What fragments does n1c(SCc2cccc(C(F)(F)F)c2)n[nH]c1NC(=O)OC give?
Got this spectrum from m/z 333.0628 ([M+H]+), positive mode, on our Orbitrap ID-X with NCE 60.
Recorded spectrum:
m_z <- c(43.0289, 88.0086, 97.0505, 109.0444, 129.0225, 130.0303, 140.0428, 159.0412)
rel <- c(42, 115, 62, 252, 89, 223, 64, 999)
